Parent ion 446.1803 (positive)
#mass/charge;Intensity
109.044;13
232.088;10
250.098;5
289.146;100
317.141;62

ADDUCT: [M+H]+
FORMULA: C22H22F3N5O2
SMILES: CCc1c(C(=O)N(CC)CC(=O)Nc2c(F)cccc2F)nnn1Cc1ccc(F)cc1
INSTRUMENT: Orbitrap ID-X
COLLISION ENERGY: 20% (normalized)
